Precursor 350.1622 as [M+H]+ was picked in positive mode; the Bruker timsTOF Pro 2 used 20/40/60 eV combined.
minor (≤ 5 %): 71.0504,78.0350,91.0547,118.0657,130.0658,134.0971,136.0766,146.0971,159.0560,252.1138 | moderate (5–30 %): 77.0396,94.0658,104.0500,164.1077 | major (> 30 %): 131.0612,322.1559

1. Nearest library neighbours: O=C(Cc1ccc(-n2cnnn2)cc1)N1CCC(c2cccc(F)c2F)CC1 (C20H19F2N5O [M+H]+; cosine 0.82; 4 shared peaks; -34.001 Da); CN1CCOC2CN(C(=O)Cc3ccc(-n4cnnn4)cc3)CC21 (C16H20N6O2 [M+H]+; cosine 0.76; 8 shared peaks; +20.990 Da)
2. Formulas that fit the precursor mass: C15H28Cl2F3N (-0.5 ppm), C19H19N5O2 (+3.0 ppm), C15H25ClFN3O3 (-5.5 ppm), C11H26F3N5S2 (-9.3 ppm); 53 CHNOPSFCl formulas within 10 ppm
3. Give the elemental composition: C19H19N5O2
4. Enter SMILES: C1OCCC1N(C(=O)Cc1ccc(-n2cnnn2)cc1)c1ccccc1
